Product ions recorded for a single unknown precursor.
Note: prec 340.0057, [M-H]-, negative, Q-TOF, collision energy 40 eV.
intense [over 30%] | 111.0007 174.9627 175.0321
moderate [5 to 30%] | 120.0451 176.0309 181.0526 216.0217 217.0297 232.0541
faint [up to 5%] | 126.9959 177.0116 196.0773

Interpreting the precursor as [M-H]- gives M = 340.0057 + 1.0073, i.e. 341.0130 Da.
109 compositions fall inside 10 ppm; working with C14H12ClNO5S (+1.5 ppm; RDBE 9).
Peak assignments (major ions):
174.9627 C6H4ClO2S-, loss of C8H7NO3
126.9959 C6H4ClO-, loss of C8H7NO4S
120.0451 C7H6NO-, loss of C7H5ClO4S
111.0007 C6H4Cl-, loss of C8H7NO5S
With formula C14H12ClNO5S, the structure that explains the spectrum is c1(C(=O)O)ccc(S(=O)(=O)N(C)c2cccc(O)c2)cc1Cl.
